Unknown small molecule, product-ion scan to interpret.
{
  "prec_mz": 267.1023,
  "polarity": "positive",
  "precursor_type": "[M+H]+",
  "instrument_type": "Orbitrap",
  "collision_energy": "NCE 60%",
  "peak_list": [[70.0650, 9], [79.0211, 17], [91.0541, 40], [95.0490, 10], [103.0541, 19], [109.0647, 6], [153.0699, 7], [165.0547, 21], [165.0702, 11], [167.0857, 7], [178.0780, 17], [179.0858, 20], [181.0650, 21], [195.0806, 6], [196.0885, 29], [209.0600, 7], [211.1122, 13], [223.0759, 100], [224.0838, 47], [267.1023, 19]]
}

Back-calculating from [M+H]+, 267.1023 - 1.0073 yields a neutral mass of 266.0950 Da.
Mass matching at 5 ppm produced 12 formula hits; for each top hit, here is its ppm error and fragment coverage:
C10H14N6OS +0.2 ppm, 61%
C8H16FN4O3P +2.3 ppm, 91%
C17H14O3 +2.7 ppm, 94%
Most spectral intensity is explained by C17H14O3; it sits at +2.7 ppm with RDBE 11.
Sub-formulas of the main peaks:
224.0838 C15H12O2+, loss of C2H3O
223.0759 C15H11O2+, loss of C2H4O
209.0600 C14H9O2+, loss of C3H6O
195.0806 C14H11O+, loss of C3H4O2
179.0858 C14H11+, loss of C3H4O3
178.0780 C14H10+, loss of C3H5O3
Fragment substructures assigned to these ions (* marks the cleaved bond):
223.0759 *c1cc(*)c2c(=O)c(-c3ccccc3)coc2c1
Compound: 5-Methyl-7-methoxyisoflavone. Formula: C17H14O3. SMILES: COc1cc(C)c2c(=O)c(-c3ccccc3)coc2c1.
